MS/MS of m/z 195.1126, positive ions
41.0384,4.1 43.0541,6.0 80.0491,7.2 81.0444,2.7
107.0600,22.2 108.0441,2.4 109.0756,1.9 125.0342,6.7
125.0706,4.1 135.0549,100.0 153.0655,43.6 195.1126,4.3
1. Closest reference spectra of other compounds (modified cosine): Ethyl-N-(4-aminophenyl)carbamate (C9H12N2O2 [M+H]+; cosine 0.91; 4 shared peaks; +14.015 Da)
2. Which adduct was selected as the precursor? [M+H]+
3. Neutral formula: C10H14N2O2
4. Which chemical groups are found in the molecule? carboxylic acid, pyrazole
5. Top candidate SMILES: CC(C)n1ncc(C(=O)O)c1C1CC1
6. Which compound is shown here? 5-cyclopropyl-1-(propan-2-yl)-1H-pyrazole-4-carboxylic acid
7. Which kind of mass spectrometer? Orbitrap ID-X
8. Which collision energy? NCE 30%
